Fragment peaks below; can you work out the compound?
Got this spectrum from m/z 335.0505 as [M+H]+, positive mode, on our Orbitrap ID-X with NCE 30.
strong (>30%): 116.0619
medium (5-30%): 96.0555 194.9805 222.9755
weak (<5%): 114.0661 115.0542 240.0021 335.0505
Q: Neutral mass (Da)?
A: 334.0429
Q: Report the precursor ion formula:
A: C14H16BrN4O+
Q: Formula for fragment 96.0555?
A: C4H6N3+
Q: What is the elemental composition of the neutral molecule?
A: C14H15BrN4O
Q: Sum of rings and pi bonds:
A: 9
Q: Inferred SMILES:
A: CC(NC(=O)C1(c2cccc(Br)c2)CC1)c1ncn[nH]1
